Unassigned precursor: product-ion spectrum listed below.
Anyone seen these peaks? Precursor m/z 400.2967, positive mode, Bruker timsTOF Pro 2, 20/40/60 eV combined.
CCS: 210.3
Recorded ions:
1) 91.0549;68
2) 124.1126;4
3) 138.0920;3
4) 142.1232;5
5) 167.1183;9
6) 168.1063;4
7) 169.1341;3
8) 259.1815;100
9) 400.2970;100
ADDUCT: [M+H]+
FORMULA: C24H37N3O2
SMILES: CCC1(CNC(=O)N2CCC3(CCCOC3)C2)CCN(Cc2ccccc2)CC1
